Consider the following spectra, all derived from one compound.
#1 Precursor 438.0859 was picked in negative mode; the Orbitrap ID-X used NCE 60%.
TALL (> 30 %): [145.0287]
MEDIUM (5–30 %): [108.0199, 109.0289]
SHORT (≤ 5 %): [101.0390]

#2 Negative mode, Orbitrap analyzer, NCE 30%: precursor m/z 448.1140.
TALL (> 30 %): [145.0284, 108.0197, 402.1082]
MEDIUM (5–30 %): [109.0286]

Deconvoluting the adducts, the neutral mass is 403.1165 from 438.0859 as [M+Cl]-, 403.1158 from 448.1140 as [M+HCOO]-.
{"formula": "C22H17N3O5", "fragments": "from the [M+Cl]- precursor, 109.0289 C6H5O2-, 108.0199 C4H2N3O-, 101.0390 C8H5-", "smiles": "O=C(Nc1cnn(CC2COc3ccccc3O2)c1)c1cc(=O)c2ccccc2o1"}
